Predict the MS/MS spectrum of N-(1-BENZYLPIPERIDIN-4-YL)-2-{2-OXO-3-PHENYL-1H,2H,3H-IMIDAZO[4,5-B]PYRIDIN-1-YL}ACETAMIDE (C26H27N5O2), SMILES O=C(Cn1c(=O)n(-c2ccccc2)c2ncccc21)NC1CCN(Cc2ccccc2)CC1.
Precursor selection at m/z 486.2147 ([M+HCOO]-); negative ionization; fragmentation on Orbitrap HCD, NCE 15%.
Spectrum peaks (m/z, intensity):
mz=440.209 int=100
mz=44.998 int=98
mz=224.082 int=36
